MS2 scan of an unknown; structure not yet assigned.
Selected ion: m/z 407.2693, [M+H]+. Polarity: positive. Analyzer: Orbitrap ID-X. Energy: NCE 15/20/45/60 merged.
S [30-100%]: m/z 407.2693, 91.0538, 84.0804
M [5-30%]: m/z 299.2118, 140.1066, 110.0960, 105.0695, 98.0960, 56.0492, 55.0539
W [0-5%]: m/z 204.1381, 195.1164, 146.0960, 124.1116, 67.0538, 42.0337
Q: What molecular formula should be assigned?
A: C26H34N2O2
Q: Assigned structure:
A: Cc1cccc(CC(=O)N2CCC(N3CCCC3COCc3ccccc3)CC2)c1
